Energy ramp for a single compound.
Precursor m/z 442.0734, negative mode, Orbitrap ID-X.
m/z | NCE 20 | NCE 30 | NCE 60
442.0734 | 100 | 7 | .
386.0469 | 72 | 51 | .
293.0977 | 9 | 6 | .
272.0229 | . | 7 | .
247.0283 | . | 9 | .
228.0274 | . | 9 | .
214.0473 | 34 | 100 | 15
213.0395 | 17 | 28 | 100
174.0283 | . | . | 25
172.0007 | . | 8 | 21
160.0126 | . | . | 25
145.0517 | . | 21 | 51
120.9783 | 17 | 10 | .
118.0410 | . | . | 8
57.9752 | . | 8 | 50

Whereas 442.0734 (C16H15F3N7OS2-) is the most intense fragment under gentle conditions, 213.0395 (C8H4F3N4-) prevails under harsh ones.
ADDUCT: [M-H]-
FRAGMENTS: 386.0469 C13H11F3N7S2-; 213.0395 C8H4F3N4-; 172.0007 C5H6N3S2-; 145.0517 C7H5N4-
FORMULA: C16H16F3N7OS2
SMILES: CCC(=O)N(c1nnc(Sc2nn3c(C(F)(F)F)nnc3c(C)c2C)s1)C1CC1
